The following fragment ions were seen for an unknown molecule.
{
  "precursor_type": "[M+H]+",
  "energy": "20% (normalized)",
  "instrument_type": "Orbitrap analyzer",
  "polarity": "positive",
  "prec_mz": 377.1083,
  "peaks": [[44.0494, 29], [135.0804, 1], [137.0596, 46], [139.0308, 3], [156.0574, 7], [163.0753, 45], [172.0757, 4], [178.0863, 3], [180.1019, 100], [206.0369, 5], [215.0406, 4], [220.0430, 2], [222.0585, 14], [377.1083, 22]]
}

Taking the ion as [M+H]+, the neutral mass is 377.1083 - 1.0073 = 376.1010 Da.
Accurate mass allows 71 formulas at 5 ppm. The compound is C19H21ClN2O2S (-0.5 ppm, 10 rings plus double bonds).
How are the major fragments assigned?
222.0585 C11H12NO2S+, loss of C8H10ClN
215.0406 C9H12ClN2S+, loss of C10H10O2
180.1019 C10H14NO2+, loss of C9H8ClNS
163.0753 C10H11O2+, loss of C9H11ClN2S
156.0574 C8H11ClN+, loss of C11H11NO2S
139.0308 C8H8Cl+, loss of C11H14N2O2S
137.0596 C8H9O2+, loss of C11H13ClN2S
44.0494 C2H6N+, loss of C17H16ClNO2S
Fragmentation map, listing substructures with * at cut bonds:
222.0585 *C(=S)N1CCCc2cc(O)c(O)cc2C1
215.0406 *N(*)C(=S)NCCc1ccc(Cl)cc1
180.1019 *N1CCCc2cc(O)c(O)cc2C1
163.0753 *CCCc1cc(O)c(O)cc1C*
Best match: TO0A0464 (C19H21ClN2O2S), SMILES Oc1cc2c(cc1O)CN(C(=S)NCCc1ccc(Cl)cc1)CCC2
